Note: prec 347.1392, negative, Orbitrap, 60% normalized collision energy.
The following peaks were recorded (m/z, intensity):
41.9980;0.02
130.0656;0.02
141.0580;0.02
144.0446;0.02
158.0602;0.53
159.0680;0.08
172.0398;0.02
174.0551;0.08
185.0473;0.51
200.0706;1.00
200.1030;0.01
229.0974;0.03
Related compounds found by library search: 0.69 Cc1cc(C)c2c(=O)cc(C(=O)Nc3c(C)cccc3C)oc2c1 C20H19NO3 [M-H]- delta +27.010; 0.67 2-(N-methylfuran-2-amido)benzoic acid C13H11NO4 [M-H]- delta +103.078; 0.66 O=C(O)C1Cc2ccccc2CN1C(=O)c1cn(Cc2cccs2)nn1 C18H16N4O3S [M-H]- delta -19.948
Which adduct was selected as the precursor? [M-H]-
Possible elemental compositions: C11H26FN2O7P (+0.9 ppm), C14H17FN8O2 (+1.8 ppm), C13H21F5N2O3 (-2.2 ppm), C21H20N2O3 (-2.6 ppm); 33 CHNOPSFCl formulas within 5 ppm
Neutral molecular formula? C21H20N2O3
What's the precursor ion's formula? C21H19N2O3-
Determine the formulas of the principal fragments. 200.0706 C12H10NO2-; 185.0473 C11H7NO2-; 158.0602 C10H8NO-
Motif-indicating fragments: 41.9980 = cyanate
Annotation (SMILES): COC(=O)c1ccc2[nH]c3c(c2c1)CCN(C(=O)Cc1ccccc1)C3
